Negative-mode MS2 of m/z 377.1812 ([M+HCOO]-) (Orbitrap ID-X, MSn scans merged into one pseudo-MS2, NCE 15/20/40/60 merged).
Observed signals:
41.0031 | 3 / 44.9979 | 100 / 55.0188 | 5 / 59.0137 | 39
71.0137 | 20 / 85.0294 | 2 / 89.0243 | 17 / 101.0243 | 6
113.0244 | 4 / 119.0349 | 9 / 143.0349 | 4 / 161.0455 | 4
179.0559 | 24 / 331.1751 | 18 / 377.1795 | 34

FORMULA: C16H28O7
SMILES: CC(C)C1=CCC(C)(O)C(OC2OC(CO)C(O)C(O)C2O)C1
